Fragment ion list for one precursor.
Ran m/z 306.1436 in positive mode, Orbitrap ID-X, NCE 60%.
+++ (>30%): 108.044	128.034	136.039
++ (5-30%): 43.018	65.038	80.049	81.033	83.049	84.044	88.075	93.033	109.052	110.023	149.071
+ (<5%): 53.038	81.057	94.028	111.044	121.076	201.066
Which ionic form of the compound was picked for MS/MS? [M+H]+. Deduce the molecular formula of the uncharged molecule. C15H19N3O4. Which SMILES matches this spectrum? Cc1cc(C(=O)NCC(c2ccco2)N2CCOCC2)no1.
